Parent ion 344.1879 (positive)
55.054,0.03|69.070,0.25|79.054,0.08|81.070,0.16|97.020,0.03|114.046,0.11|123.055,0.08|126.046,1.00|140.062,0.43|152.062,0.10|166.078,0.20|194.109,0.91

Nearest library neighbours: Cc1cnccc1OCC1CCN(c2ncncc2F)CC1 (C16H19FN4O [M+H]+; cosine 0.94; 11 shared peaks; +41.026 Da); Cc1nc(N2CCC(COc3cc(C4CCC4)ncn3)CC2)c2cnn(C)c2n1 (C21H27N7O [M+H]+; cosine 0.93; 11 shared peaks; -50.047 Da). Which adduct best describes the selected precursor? [M+H]+. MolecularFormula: C18H22FN5O. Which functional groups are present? piperidine, pyrimidine, aryl fluoride. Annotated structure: Fc1cncnc1N1CCC(COc2cc(C3CCC3)ncn2)CC1. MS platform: Orbitrap ID-X. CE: NCE 60.
